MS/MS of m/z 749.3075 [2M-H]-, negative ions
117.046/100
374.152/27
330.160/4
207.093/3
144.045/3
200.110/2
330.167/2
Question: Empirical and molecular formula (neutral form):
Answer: C22H21N3O3
Question: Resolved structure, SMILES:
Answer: O=C(O)C12CC(C(=O)NCc3cccc(Cn4cnc5ccccc54)c3)(C1)C2
Question: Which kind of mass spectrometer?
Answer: Bruker timsTOF Pro 2
Question: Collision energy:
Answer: 60 eV
Question: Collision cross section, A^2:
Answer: 281.1
